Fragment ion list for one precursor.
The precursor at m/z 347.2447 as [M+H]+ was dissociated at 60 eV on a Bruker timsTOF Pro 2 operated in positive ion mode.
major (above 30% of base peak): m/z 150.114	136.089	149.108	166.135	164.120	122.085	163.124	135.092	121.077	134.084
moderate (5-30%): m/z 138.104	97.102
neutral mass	346.2369
fragments	166.135 C9H16N3+, 164.120 C9H14N3+, 149.108 C9H13N2+, 136.089 C7H10N3+, 122.085 C7H10N2+
formula	C19H30N4O2
rdbe	7
groups	amide; pyridine
smiles	CCN(C)c1cc(CNC(=O)CNC(=O)CC2CCCCC2)ccn1
